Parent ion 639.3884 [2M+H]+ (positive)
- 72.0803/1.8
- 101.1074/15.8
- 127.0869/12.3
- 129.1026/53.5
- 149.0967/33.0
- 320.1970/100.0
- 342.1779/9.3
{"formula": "C17H25N3O3", "smiles": "Cc1cc(CCNC(=O)N2CC(=O)N(C)C(C)C2)cc(C)c1O", "name": "N-[2-(4-hydroxy-3,5-dimethylphenyl)ethyl]-3,4-dimethyl-5-oxopiperazine-1-carboxamide", "instrument": "Bruker timsTOF Pro 2", "collision_energy": "20/40/60 eV combined", "ccs": "245.8"}
